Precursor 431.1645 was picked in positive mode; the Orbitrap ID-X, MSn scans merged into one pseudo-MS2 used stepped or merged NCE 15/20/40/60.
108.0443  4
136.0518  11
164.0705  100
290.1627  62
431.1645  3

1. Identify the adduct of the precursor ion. [M+H]+
2. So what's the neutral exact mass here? 430.1562
3. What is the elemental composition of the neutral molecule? C22H26N2O5S
4. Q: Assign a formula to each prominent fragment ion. 290.1627 C16H22N2O3+; 164.0705 C9H10NO2+; 136.0518 C8H8O2+
5. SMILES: O=C(CN(c1ccc2c(c1)OCCO2)S(=O)(=O)c1ccccc1)N1CCCCCC1
